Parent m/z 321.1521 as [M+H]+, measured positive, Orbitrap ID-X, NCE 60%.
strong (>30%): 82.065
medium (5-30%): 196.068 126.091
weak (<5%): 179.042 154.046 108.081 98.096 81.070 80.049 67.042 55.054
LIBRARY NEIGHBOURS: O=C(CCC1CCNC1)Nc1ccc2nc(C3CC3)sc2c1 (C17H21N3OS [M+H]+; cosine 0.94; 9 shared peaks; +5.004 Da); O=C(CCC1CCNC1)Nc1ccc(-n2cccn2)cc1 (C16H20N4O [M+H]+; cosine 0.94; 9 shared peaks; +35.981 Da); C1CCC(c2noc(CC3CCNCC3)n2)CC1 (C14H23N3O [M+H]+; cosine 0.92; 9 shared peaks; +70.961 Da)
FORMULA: C16H18F2N4O
SMILES: C1CC(CCC(=O)Nc2cc(-c3cc(F)cc(F)c3)[nH]n2)CN1
NAME: N-[5-(3,5-difluorophenyl)-1H-pyrazol-3-yl]-3-(pyrrolidin-3-yl)propanamide
